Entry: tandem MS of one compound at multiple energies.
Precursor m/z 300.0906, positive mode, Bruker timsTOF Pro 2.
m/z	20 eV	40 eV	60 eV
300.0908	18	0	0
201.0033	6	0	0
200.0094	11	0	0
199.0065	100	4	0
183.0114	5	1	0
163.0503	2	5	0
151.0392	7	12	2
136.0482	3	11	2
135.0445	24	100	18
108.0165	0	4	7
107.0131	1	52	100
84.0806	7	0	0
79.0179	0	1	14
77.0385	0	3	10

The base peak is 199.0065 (C8H7O4S+) when the collision energy is low and 107.0131 (C6H3O2+) when it is high.
So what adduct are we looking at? [M+H]+. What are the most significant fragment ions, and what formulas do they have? 199.0065 C8H7O4S+, 135.0445 C8H7O2+, 107.0131 C6H3O2+, 79.0179 C5H3O+. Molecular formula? C13H17NO5S. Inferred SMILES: C1CC(CNS(=O)(=O)c2ccc3c(c2)OCCO3)CO1.
